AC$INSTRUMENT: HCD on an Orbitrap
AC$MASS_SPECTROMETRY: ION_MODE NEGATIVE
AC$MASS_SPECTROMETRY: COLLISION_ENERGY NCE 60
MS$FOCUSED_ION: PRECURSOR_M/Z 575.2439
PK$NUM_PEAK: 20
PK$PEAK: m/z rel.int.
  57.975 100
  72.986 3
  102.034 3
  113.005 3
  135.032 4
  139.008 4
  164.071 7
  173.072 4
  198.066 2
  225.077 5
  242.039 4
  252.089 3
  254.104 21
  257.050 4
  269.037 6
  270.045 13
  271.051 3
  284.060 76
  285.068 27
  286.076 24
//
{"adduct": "[M-H]-", "formula": "C30H36N6O4S", "smiles": "CCOC(=O)c1cccc(NC(=O)CCCCCCCSc2nnc(Cc3nn(C)c(=O)c4ccccc34)n2C)c1", "name": "IL-15-IN-1"}
